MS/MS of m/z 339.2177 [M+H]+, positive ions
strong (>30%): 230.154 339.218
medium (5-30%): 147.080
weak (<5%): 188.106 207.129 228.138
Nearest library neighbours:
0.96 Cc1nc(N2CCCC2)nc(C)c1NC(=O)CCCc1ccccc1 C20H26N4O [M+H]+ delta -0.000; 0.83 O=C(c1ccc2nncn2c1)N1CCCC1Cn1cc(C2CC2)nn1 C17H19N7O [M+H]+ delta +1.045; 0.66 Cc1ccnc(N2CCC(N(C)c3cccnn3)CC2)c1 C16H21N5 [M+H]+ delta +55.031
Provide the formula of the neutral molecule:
C20H26N4O
Detected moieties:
tertiary amine; benzene ring; piperidine; pyrimidine
Translate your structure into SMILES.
c1cncnc1N(C)C1CCN(CCc2ccc3c(c2)CCO3)CC1
MS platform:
Orbitrap ID-X
Energy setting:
20% (normalized)
